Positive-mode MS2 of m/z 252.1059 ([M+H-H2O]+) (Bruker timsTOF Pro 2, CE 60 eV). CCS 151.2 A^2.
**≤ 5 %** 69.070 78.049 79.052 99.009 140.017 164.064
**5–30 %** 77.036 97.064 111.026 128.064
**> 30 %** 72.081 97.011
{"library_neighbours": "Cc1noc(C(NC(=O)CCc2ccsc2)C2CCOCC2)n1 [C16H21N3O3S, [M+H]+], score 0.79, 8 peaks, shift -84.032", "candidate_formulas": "C10H20FNO4S (-1.9 ppm), C13H19NO3S (+2.3 ppm), C8H20ClN5OS (+5.5 ppm), C7H20N5O2PS (+6.2 ppm), C12H22Cl2FN (-8.0 ppm); 15 CHNOPSFCl formulas within 10 ppm", "formula": "C13H19NO3S", "precursor_ion": "C13H18NO2S+", "fragments": "111.026 C6H7S+, 97.064 C6H9O+, 97.011 C5H5S+, 72.081 C4H10N+, 69.070 C5H9+", "groups": "carboxylic acid, amide, thiophene", "smiles": "CCC(C)(CC(=O)O)NC(=O)CCc1ccsc1"}
